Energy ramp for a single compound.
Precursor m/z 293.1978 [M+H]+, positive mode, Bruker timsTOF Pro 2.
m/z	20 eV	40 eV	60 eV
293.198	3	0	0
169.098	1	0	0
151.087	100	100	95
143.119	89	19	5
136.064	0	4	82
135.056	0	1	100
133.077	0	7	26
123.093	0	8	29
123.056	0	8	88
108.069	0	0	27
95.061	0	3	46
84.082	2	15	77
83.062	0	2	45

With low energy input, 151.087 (C8H11N2O+) is the prominent product ion; with high energy input, 135.056 (C7H7N2O+) is.
Which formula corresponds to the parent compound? C15H24N4O2
Annotated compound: N-{1-[3-methyl-5-(propan-2-yl)-1H-pyrazole-4-carbonyl]piperidin-3-yl}acetamide
Give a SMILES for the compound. CC(=O)NC1CCCN(C(=O)c2c(C)n[nH]c2C(C)C)C1
